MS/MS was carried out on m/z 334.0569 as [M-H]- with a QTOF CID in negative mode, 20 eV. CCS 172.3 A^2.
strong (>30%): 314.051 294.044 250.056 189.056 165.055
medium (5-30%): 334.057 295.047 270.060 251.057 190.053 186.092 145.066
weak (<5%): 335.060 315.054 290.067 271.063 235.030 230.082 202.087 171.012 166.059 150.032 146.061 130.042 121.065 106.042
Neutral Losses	FH (hydrogen fluoride) to 314.051
Formula	C13H15F2NO5S
Groups	carboxylic acid, methoxy, sulfonamide, benzene ring
Smiles	COc1cc(S(=O)(=O)NC2(C)CC(F)(F)C2)ccc1C(=O)O
Name	4-[(3,3-difluoro-1-methylcyclobutyl)sulfamoyl]-2-methoxybenzoic acid
